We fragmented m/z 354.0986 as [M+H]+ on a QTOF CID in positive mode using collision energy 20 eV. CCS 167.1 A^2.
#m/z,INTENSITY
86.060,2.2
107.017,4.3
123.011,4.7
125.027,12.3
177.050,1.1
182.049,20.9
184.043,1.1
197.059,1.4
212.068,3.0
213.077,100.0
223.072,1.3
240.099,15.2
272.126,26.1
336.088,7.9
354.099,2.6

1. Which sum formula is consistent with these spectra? C14H18F3NO4S
2. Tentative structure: COCCS(=O)(=O)N1CC(O)CC1c1cccc(C(F)(F)F)c1
